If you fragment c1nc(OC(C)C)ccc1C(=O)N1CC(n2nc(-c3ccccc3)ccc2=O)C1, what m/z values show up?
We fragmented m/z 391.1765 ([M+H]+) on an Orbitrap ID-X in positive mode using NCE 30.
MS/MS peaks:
* 122.0235 -> 18 (C6H4NO2+)
* 173.0710 -> 18 (C10H9N2O+)
* 177.0658 -> 68 (C9H9N2O2+)
* 199.0865 -> 7 (C12H11N2O+)
* 211.0866 -> 22 (C13H11N2O+)
* 228.1133 -> 21 (C13H14N3O+)
* 229.0972 -> 100
* 349.1293 -> 50 (C19H17N4O3+)
